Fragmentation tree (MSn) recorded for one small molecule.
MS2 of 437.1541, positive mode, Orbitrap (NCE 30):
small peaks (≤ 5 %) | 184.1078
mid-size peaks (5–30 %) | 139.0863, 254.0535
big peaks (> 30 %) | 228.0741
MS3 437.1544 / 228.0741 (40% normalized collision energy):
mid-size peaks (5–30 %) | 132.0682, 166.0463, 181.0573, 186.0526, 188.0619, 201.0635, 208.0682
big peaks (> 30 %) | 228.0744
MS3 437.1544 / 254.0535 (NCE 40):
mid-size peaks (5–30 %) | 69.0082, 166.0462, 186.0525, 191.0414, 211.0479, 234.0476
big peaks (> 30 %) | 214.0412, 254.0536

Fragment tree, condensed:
C19H20F3N6O3+, minus C9H11N3O3 gives C10H9F3N3+
C19H20F3N6O3+, minus C8H13N3O2 gives C11H7F3N3O+
- Which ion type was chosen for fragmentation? [M+H]+
- Formula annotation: C19H19F3N6O3
- Can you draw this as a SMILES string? O=C(NCC1CCCC12NC(=O)NC2=O)Nc1ccn(-c2cccc(C(F)(F)F)c2)n1
